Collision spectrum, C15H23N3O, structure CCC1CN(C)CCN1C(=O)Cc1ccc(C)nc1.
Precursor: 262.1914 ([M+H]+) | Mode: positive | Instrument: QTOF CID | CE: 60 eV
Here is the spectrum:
MINOR, <5%:
80.050
MODERATE, 5-30%:
91.042,92.050
MAJOR, >30%:
77.039,79.054,106.066,107.073,134.061
Ion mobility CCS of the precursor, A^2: 169.0
